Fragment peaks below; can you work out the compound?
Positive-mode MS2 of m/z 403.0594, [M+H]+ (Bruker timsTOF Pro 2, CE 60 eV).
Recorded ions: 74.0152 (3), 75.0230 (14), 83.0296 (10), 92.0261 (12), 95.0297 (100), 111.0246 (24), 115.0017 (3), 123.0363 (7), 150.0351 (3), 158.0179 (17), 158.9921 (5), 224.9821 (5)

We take [M+H]+, so the intact neutral weighs 403.0594 - 1.0073 = 402.0521 Da.
260 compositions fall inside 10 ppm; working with C13H17F3N2O5S2 (-2.4 ppm; RDBE 5).
Identify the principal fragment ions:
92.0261 C6H4O+, loss of C7H14F3N2O4S2
75.0230 C6H3+, loss of C7H15F3N2O5S2
74.0152 C6H2+, loss of C7H16F3N2O5S2
Fragment-to-structure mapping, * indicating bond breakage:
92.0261 *Oc1ccccc1*
75.0230 *c1ccccc1*
74.0152 *c1ccccc1*
Identity: N-{1-[2-(trifluoromethoxy)benzenesulfonyl]piperidin-3-yl}methanesulfonamide, C13H17F3N2O5S2, structure CS(=O)(=O)NC1CCCN(S(=O)(=O)c2ccccc2OC(F)(F)F)C1.
